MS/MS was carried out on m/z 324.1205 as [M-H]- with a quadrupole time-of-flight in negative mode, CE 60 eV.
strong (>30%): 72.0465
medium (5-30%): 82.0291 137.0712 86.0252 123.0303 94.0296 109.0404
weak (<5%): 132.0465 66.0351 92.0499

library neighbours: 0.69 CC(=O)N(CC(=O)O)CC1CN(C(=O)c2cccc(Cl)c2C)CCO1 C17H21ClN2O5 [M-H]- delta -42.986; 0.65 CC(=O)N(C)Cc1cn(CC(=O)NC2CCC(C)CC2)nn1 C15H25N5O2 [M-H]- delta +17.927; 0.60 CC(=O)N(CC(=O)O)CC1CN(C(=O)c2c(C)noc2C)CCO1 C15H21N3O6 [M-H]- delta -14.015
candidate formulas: C14H19N3O6 (+1.2 ppm), C9H19F4N3O5 (+5.2 ppm), C10H18F3N7S (-5.8 ppm), C14H19F4NO3 (-7.2 ppm); 46 CHNOPSFCl formulas within 10 ppm
formula: C14H19N3O6
fragments: 137.0712 C7H9N2O-, 109.0404 C5H5N2O-, 94.0296 C5H4NO-, 92.0499 C6H6N-, 86.0252 C3H4NO2-, 82.0291 C4H4NO-, 72.0465 C3H6NO-, 66.0351 C4H4N-
smiles: CC(=O)N(CC(=O)O)CC1CN(C(=O)c2cc(C)no2)CCO1
name: 2-(N-{[4-(3-methyl-1,2-oxazole-5-carbonyl)morpholin-2-yl]methyl}acetamido)acetic acid
